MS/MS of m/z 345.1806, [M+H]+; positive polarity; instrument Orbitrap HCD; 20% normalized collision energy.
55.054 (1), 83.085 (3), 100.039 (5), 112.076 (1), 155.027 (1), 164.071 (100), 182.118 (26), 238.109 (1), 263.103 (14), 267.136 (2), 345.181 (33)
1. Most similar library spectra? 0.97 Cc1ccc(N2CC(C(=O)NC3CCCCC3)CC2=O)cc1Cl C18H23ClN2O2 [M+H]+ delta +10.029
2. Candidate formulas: C19H24N2O4 (-0.8 ppm), C19H30ClFS (-2.2 ppm), C12H21FN8O3 (+3.7 ppm), C9H26Cl2N10 (+4.1 ppm), C18H27F2O2P (+4.8 ppm); 26 CHNOPSFCl formulas within 5 ppm
3. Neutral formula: C19H24N2O4
4. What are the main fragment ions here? 263.103 C13H15N2O4+; 182.118 C10H16NO2+; 164.071 C9H10NO2+; 100.039 C4H6NO2+
5. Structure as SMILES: CC(NC(=O)C1CC(=O)N(c2ccc3c(c2)OCCO3)C1)C1CCC1
